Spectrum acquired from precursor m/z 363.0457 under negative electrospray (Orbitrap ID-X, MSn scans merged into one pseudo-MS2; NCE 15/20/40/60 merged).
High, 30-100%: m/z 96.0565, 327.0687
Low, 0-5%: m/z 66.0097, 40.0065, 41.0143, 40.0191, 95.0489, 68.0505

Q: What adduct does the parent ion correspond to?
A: [M+Cl]-
Q: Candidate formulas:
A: C11H11ClF2N8 (-0.1 ppm), C13H23Cl2O3P (+0.3 ppm), C13H17ClN4O2S (+0.7 ppm); 47 CHNOPSFCl formulas within 5 ppm
Q: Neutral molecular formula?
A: C13H17ClN4O2S
Q: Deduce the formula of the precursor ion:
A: C13H17Cl2N4O2S-
Q: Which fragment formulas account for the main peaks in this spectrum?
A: 327.0687 C13H16ClN4O2S-; 96.0565 C4H6N3-
Q: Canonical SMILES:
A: Cc1nc(C)n(C(C)CNS(=O)(=O)c2ccc(Cl)cc2)n1
